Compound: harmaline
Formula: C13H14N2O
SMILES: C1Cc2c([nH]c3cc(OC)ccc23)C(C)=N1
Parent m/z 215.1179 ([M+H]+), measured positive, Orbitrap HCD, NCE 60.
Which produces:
42.0338:10
68.0493:19
131.0729:22
143.0729:10
155.0728:9
157.0760:7
159.0678:25
167.0730:4
171.0918:19
172.0996:100
174.0914:57
183.0679:5
185.0710:12
199.0866:10
200.0945:61
215.1181:10
